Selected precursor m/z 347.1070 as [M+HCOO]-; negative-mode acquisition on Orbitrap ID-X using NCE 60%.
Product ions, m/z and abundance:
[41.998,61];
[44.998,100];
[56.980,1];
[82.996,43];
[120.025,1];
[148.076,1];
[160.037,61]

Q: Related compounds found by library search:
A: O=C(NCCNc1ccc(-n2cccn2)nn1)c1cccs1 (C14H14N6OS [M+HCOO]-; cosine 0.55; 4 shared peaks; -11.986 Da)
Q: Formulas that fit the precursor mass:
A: C16H18N2O2S (-0.3 ppm), C10H17F3N2O5 (-0.5 ppm), C13H22ClF3S (+1.7 ppm); 25 CHNOPSFCl formulas within 5 ppm
Q: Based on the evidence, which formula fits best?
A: C16H18N2O2S
Q: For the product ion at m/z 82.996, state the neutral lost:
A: C13H16N2O4
